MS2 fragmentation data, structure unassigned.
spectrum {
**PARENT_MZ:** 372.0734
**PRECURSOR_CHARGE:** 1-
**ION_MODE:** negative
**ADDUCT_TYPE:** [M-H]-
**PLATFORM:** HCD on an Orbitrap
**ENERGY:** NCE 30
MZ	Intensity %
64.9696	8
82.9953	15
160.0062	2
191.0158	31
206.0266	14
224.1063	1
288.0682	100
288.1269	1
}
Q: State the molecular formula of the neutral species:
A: C19H19NO3S2
Q: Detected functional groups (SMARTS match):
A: alcohol; sulfonamide; benzene ring; thiophene
Q: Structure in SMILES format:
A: c1csc(C(O)(CNS(=O)(=O)c2cccc3ccccc23)C2CC2)c1
